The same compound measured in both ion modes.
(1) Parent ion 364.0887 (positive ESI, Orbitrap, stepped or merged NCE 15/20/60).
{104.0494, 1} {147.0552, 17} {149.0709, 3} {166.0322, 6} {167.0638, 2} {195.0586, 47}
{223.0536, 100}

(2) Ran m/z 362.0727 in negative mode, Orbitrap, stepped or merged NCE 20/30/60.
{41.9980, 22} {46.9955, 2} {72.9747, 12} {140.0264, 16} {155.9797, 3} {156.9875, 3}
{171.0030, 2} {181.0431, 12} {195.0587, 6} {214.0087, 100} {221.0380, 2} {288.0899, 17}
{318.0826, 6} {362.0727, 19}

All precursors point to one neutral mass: 363.0814 from 364.0887 as [M+H]+, 363.0800 from 362.0727 as [M-H]-.
formula: C17H18ClN3O2S
fragments: from the [M+H]+ precursor, 223.0536 C10H11N2O2S+, 195.0586 C9H11N2OS+, 166.0322 C8H8NOS+, 149.0709 C8H9N2O+, 147.0552 C8H7N2O+
smiles: Cc1c(Cl)cccc1NC(=O)CSc1nc(=O)[nH]c2c1CCCC2
